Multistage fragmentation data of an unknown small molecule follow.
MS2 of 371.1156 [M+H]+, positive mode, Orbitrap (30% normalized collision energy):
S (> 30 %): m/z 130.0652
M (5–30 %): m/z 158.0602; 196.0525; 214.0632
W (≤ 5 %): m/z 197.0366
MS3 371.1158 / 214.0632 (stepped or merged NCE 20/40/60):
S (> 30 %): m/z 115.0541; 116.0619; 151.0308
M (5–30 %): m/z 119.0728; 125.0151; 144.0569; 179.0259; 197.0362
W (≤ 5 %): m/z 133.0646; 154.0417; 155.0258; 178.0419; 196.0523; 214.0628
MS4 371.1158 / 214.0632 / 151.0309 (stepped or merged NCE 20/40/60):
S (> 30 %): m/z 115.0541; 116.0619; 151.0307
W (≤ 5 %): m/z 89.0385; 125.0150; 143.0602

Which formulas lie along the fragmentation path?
C20H20ClN2O3+, minus C10H7NO gives C10H13ClNO2+, minus CH5NO2 gives C9H8Cl+
What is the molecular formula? C20H19ClN2O3. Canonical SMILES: c1cc(C(CNC(=O)Cc2c[nH]c3ccccc23)CC(=O)O)ccc1Cl.
